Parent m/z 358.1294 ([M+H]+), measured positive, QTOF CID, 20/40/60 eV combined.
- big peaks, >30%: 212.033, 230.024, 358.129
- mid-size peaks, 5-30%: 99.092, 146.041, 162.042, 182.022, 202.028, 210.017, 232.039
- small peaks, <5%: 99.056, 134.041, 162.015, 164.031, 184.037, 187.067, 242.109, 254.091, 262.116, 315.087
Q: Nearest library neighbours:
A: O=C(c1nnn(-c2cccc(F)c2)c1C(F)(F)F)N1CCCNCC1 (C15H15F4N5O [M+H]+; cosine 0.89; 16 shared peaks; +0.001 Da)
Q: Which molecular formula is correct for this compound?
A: C15H15F4N5O
Q: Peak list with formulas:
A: 315.087 C13H11F4N4O+; 99.092 C5H11N2+
Q: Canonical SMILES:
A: O=C(c1nnn(-c2ccccc2F)c1C(F)(F)F)N1CCCNCC1
